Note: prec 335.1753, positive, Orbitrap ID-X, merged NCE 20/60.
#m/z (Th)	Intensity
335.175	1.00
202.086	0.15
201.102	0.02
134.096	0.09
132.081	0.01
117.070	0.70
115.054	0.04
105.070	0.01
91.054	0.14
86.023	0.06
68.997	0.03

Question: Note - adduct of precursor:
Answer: [M+H]+
Question: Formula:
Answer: C21H22N2O2
Question: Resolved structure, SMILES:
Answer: N1=C(CC2=NC(Cc3ccccc3)CO2)OCC1Cc1ccccc1
